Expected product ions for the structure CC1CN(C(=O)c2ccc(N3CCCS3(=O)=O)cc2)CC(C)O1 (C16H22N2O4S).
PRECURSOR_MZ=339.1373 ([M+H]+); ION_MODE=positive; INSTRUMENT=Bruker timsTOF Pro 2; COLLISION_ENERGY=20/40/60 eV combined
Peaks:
# > 30 %
132.045 [C8H6NO+] 224.038 [C10H10NO3S+]
# 5–30 %
104.050 [C7H6N+] 226.035 339.137 [C16H23N2O4S+]
# ≤ 5 %
77.039 [C6H5+] 78.034 [C5H4N+] 117.058 [C8H7N+]
